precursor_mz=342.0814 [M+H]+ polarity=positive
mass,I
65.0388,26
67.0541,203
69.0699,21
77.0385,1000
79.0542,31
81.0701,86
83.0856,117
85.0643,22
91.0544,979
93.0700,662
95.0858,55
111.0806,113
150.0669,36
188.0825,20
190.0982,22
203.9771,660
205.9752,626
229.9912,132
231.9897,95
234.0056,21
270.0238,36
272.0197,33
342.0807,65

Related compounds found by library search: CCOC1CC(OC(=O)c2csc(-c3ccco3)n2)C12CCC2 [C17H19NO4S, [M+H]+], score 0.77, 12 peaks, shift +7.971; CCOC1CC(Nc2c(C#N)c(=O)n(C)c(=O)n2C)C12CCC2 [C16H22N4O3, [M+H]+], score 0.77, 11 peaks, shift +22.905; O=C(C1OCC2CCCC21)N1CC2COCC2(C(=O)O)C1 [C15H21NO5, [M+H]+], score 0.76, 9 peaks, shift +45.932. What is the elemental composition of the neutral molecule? C14H20BrN3O2. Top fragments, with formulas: 93.0700 C7H9+, 91.0544 C7H7+, 77.0385 C6H5+. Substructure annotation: aryl bromide. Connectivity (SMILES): CCOC1CC(Nc2cnn(C)c(=O)c2Br)C12CCC2. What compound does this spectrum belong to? 4-bromo-5-({3-ethoxyspiro[3.3]heptan-1-yl}amino)-2-methyl-2,3-dihydropyridazin-3-one. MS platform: Bruker timsTOF Pro 2. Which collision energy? 40 eV. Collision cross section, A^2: 167.5.
